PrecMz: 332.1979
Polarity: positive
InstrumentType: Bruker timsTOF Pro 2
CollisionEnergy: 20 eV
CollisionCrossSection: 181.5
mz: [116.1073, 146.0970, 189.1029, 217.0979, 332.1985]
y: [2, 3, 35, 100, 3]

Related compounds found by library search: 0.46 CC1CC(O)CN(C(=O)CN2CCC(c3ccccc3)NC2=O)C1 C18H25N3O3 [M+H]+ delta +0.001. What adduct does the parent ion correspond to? [M+H]+. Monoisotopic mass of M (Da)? 331.1896. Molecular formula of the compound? C18H25N3O3. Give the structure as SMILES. CC1CCC(O)CN1C(=O)CN1CCC(c2ccccc2)NC1=O. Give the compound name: 1-[2-(5-hydroxy-2-methylpiperidin-1-yl)-2-oxoethyl]-4-phenyl-1,3-diazinan-2-one.
